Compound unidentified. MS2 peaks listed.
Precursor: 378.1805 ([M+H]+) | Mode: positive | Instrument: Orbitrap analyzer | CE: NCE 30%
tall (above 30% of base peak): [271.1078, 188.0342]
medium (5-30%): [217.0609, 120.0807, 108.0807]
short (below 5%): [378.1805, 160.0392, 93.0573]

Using [M+H]+, the arithmetic 378.1805 - 1.0073 gives 377.1732 Da for M.
Tolerance 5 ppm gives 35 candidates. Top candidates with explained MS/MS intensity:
C20H25F2N3S -1.3 ppm, 99%
C22H23N3O3 -1.9 ppm, 100%
C19H24FN3O4 -4.9 ppm, 100%
Tied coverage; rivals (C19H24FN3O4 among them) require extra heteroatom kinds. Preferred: C22H23N3O3, -1.9 ppm, RDBE 13.
Here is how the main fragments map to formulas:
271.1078 C15H15N2O3+, loss of C7H9N
217.0609 C11H9N2O3+, loss of C11H15N
188.0342 C10H6NO3+, loss of C12H18N2
160.0392 C9H6NO2+, loss of C13H18N2O
120.0807 C8H10N+, loss of C14H14N2O3
108.0807 C7H10N+, loss of C15H14N2O3
Structural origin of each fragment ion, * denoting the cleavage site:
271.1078 *C1CCN(C(=O)c2ccc3c(c2)C(=O)N(C)C3=O)CC1
188.0342 *C(=O)c1ccc2c(c1)C(=O)N(C)C2=O
160.0392 *c1ccc2c(c1)C(=O)N(C)C2=O
120.0807 *C(*)N(C)c1ccccc1
Verdict: CN1C(=O)c2ccc(C(=O)N3CCC(N(C)c4ccccc4)CC3)cc2C1=O (formula C22H23N3O3).
